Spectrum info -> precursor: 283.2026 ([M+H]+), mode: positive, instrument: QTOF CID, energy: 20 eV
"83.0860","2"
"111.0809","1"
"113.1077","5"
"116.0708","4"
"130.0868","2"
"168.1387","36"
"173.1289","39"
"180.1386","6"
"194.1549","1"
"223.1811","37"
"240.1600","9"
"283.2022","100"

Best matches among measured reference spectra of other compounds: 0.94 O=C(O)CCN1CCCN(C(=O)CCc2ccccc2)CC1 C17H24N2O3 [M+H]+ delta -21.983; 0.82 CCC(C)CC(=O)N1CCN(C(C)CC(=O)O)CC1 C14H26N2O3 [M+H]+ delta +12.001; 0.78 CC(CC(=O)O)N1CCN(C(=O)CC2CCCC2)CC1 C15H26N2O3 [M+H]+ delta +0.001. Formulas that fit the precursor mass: C15H26N2O3 (+3.5 ppm), C10H27ClN6O (+6.5 ppm), C9H27N6O2P (+7.1 ppm), C8H23FN8O2 (+8.9 ppm), C10H24F2N6O (-9.4 ppm); 11 CHNOPSFCl formulas within 10 ppm. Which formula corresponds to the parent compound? C15H26N2O3. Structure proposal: O=C(O)CCN1CCCN(C(=O)CC2CCCC2)CC1.
